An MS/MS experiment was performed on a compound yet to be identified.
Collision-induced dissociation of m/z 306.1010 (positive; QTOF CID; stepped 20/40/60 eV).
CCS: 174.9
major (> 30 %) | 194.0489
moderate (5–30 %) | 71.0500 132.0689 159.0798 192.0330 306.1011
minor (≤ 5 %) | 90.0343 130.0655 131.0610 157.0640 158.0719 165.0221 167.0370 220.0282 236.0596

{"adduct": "[M+H]+", "formula": "C15H16ClN3O2", "smiles": "O=C(CC1CCCO1)Nc1ccc(Cl)cc1-n1cccn1"}
